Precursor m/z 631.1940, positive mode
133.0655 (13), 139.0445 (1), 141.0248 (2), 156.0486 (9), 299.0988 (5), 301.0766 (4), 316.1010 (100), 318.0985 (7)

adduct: [2M+H]+
formula: C17H17NO3S
rdbe: 10
smiles: c1(S(C)=O)ccc(NC(=O)C2CCOc3ccccc32)cc1
instrument: Bruker timsTOF Pro 2
collision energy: 20/40/60 eV combined
ccs: 244.0
